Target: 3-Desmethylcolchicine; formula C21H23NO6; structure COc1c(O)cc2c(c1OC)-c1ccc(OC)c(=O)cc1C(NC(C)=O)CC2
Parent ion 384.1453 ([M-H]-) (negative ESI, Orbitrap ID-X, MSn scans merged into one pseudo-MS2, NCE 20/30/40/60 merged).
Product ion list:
354.0967;100, 384.1437;75, 369.1201;50, 280.0365;40, 339.0732;30, 251.0338;21, 311.0786;18, 269.0318;15, 252.0416;15, 224.0469;14, 58.0294;12, 196.0521;10, 284.0551;10, 296.0552;8, 195.0443;8, 213.0420;8, 241.0371;6, 295.0597;6, 235.0391;5, 279.0287;5
